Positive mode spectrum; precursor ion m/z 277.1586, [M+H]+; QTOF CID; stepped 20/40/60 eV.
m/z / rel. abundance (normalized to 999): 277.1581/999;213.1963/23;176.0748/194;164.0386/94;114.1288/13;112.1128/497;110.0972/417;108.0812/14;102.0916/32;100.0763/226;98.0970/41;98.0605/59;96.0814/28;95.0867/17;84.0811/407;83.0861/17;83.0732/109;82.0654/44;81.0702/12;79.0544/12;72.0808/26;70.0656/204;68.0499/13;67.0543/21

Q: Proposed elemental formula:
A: C12H24N2O3S
Q: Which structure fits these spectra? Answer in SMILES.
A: C1C(C)OCCN1S(=O)(=O)N1CCCCCCC1
